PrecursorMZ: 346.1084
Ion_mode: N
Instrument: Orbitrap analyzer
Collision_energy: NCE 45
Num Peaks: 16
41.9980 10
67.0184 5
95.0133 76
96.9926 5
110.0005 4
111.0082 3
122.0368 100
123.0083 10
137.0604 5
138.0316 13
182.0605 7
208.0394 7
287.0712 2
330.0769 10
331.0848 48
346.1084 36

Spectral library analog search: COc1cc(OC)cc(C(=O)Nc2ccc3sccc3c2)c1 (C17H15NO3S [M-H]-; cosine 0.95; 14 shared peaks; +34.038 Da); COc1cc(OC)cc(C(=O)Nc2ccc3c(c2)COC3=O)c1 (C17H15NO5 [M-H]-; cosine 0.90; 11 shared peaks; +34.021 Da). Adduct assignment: [M-H]-. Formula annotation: C21H17NO4. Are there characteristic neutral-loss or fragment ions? 41.9980 = cyanate. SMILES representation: O(C)c1cc(OC)cc(C(=O)Nc2ccc3c(c2)oc2ccccc23)c1.
